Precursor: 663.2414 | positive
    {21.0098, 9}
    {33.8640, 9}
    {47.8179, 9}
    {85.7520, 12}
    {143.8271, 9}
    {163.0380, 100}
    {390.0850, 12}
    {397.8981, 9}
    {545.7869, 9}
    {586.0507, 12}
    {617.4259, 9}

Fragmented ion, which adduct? [2M+H]+. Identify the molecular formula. C16H17N3O5. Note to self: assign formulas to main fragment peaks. 163.0380 C9H7O3+. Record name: N-[(3S,4S)-4-(1H-pyrazol-4-yloxy)oxolan-3-yl]-2,3-dihydro-1,4-benzodioxine-5-carboxamide. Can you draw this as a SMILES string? O=C(NC1COCC1Oc1cn[nH]c1)c1cccc2c1OCCO2. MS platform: Bruker timsTOF Pro 2. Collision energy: 60 eV. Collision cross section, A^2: 228.8.
